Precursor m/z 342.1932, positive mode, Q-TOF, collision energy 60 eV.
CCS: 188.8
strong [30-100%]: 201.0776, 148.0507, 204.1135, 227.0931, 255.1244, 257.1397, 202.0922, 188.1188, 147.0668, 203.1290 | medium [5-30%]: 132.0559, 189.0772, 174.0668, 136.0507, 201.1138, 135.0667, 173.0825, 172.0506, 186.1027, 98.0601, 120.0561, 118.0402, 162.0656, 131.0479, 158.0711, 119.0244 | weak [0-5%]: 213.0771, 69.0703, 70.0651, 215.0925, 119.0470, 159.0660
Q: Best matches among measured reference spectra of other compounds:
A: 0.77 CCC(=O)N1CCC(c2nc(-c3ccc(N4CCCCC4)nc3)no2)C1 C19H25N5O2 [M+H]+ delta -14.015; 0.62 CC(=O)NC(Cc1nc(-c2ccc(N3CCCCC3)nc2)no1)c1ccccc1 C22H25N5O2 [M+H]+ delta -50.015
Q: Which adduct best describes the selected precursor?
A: [M+H]+
Q: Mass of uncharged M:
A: 341.1852
Q: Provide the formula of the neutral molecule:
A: C18H23N5O2
Q: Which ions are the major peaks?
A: 227.0931 C12H11N4O+, 201.0776 C10H9N4O+, 148.0507 C7H6N3O+
Q: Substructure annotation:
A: lactam, pyridine, piperidine
Q: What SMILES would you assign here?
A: O=C1CCCN1CCc1nc(-c2ccc(N3CCCCC3)nc2)no1
